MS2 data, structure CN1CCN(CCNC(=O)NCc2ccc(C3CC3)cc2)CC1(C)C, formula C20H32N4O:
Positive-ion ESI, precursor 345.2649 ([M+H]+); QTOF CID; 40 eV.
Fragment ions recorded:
[
(91.0547;5),
(115.1235;2),
(116.0623;3),
(131.0859;100),
(141.1028;5),
(141.1391;3),
(155.1547;3),
(167.1182;5),
(172.1812;4),
(198.1605;12),
(217.1340;8)
]
CCS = 191.4
